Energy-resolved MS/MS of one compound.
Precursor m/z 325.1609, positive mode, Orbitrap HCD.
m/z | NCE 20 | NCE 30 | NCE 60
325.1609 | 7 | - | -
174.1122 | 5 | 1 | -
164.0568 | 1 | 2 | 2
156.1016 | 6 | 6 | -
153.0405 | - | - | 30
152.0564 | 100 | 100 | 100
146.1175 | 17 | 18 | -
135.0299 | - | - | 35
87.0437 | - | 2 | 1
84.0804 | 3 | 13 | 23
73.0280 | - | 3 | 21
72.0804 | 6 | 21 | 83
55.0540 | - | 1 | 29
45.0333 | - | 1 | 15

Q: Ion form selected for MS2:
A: [M+H]+
Q: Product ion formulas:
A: 152.0564 C5H6N5O+, 146.1175 C7H16NO2+, 135.0299 C5H3N4O+, 84.0804 C5H10N+, 73.0280 C3H5O2+, 72.0804 C4H10N+, 55.0540 C4H7+, 45.0333 C2H5O+
Q: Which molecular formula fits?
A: C13H20N6O4
Q: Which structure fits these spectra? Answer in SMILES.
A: CC(C)C(N)C(=O)OCCOCn1cnc2c(=O)nc(N)[nH]c21
Q: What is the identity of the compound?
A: Valacyclovir
